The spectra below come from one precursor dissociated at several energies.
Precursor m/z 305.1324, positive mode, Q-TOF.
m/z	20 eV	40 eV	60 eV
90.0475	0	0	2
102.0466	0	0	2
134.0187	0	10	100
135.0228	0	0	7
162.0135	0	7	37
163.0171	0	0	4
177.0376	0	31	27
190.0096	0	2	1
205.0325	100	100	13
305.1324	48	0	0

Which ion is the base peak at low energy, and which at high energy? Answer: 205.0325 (C11H9O2S+) and 134.0187 (C8H6S+), respectively.
Which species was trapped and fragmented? [M+H]+
What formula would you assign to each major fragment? 205.0325 C11H9O2S+, 177.0376 C10H9OS+, 162.0135 C9H6OS+, 134.0187 C8H6S+
Which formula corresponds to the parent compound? C16H20N2O2S
Can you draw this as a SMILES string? COc1ccc2sc(C(=O)N(C)C3CCNC3)c(C)c2c1
Compound: 5-methoxy-N,3-dimethyl-N-(pyrrolidin-3-yl)-1-benzothiophene-2-carboxamide
